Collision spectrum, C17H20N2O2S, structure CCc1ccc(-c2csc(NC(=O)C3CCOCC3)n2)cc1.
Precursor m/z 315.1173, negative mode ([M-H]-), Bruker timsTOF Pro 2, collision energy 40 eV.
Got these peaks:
m/z (Th)  Relative intensity
153.0672  999
201.0505  36
202.0573  321
203.0646  242
315.1183  113
CCS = 186.2
